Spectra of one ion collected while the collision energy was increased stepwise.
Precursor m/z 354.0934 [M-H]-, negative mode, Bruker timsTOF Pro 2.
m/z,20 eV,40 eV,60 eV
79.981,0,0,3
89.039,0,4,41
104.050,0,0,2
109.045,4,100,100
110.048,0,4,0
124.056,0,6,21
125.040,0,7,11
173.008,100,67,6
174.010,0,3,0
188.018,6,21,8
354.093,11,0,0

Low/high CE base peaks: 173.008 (C7H6FO2S-) / 109.045 (C7H6F-).
Question: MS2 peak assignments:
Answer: 188.018 C7H7FNO2S-; 173.008 C7H6FO2S-; 109.045 C7H6F-; 89.039 C7H5-
Question: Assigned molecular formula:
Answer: C15H18FN3O4S
Question: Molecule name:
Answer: 2-(3-fluoro-5-methylbenzenesulfonamido)-2-(1,3,5-trimethyl-1H-pyrazol-4-yl)acetic acid
Question: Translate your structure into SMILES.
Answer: Cc1cc(F)cc(S(=O)(=O)NC(C(=O)O)c2c(C)nn(C)c2C)c1
